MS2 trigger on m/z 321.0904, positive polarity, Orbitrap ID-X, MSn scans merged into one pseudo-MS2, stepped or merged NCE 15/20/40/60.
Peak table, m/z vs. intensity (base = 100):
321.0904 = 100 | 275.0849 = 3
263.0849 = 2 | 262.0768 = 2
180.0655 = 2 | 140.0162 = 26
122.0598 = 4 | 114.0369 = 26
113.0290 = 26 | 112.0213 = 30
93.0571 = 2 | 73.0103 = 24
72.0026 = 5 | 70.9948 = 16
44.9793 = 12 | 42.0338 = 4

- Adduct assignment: [M+H]+
- Predicted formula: C15H16N2O4S
- Write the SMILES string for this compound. Cc1nc(C)c(C(=O)Nc2ccc(OCC(=O)O)cc2C)s1
